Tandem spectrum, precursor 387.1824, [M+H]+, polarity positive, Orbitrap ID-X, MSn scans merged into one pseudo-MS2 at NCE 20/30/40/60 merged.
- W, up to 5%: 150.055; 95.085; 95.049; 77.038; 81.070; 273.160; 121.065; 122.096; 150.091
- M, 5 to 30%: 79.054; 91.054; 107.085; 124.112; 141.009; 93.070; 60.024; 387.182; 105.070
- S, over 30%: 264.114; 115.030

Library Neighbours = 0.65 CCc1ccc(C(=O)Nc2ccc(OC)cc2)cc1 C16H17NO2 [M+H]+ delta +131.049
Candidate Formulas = C20H23FN4O3 (-0.8 ppm), C19H31Cl2F3 (-1.0 ppm), C17H24F2N4O4 (-3.7 ppm); 47 CHNOPSFCl formulas within 5 ppm
Formula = C20H23FN4O3
Diagnostic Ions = 77.038 = phenyl
Groups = methoxy; urea; benzene ring; pyrrolidine; pyrimidine; aryl fluoride
Smiles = c1(F)cnc(OCC23CCCC2CN(C(=O)Nc2cccc(OC)c2)C3)nc1
